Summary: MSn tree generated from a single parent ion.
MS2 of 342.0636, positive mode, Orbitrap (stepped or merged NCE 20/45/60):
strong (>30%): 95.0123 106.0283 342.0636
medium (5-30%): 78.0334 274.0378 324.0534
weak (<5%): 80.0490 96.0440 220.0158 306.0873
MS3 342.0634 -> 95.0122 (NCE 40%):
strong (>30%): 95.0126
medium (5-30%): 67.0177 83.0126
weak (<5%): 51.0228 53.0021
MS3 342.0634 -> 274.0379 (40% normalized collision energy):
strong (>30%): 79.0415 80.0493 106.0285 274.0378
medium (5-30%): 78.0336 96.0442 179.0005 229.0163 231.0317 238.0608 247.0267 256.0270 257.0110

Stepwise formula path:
C17H13ClN3O3+ -(C12H10ClN3O)-> C5H3O2+
C17H13ClN3O3+ -(C4H4O)-> C13H9ClN3O2+
1. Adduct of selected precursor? [M+H]+
2. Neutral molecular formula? C17H12ClN3O3
3. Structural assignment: O=C(Nc1ccc(NC(=O)c2ccco2)c(Cl)c1)c1cccnc1
